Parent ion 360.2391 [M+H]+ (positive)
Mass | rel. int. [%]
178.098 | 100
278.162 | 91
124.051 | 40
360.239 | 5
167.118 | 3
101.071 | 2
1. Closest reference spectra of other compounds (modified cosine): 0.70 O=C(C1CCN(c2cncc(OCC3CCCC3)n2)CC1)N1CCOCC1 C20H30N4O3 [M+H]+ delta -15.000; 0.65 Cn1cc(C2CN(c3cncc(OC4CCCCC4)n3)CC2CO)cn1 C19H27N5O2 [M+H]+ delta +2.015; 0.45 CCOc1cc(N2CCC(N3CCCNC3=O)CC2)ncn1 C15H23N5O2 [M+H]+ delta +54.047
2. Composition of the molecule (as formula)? C19H29N5O2
3. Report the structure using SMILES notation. O=C1NCCCN1C1CCN(c2cncc(OC3CCCCC3)n2)CC1
4. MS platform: Orbitrap ID-X
5. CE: NCE 30%
